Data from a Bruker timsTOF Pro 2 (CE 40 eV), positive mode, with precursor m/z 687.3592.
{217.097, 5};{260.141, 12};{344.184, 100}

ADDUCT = [2M+H]+
NEUTRAL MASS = 343.1757
FORMULA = C16H21N7O2
FRAGMENTS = 344.184 C16H22N7O2+; 260.141 C14H18N3O2+; 217.097 C12H13N2O2+
SMILES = CC(NC(=O)N1CC2CC(C1)c1cccc(=O)n1C2)c1nnnn1C
